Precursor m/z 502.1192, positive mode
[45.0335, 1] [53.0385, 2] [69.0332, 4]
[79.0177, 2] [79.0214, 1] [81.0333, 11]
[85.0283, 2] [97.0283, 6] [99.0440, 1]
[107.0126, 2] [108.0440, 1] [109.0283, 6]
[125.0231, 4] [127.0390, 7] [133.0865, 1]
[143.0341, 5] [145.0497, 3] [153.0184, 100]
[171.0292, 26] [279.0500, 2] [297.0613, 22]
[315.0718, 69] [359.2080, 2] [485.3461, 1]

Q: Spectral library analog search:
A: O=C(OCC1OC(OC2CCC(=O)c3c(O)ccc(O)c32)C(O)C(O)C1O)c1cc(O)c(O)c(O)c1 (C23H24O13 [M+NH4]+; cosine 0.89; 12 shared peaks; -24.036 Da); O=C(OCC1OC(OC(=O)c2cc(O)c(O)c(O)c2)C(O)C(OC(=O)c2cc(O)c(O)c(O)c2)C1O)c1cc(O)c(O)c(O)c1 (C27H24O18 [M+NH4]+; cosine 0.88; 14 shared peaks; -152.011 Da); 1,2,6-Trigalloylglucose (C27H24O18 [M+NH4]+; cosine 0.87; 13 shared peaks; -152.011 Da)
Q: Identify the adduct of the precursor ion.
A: [M+NH4]+
Q: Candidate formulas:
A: C22H23ClFO7P (0.0 ppm), C20H20O14 (+0.1 ppm), C13H17F5N4O10 (-2.3 ppm), C27H13N6O2P (+3.3 ppm); 248 CHNOPSFCl formulas within 5 ppm
Q: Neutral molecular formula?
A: C20H20O14
Q: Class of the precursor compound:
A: Tannins
Q: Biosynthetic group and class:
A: Shikimates and Phenylpropanoids; Phenolic acids (C6-C1); Gallotannins
Q: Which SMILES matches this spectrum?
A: O=C(OCC1OC(OC(=O)c2cc(O)c(O)c(O)c2)C(O)C(O)C1O)c1cc(O)c(O)c(O)c1
Q: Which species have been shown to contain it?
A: Phyllanthus emblica, Terminalia chebula, Vachellia tortilis and others
Q: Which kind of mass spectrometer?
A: Orbitrap ID-X
Q: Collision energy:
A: merged NCE 15/20/60
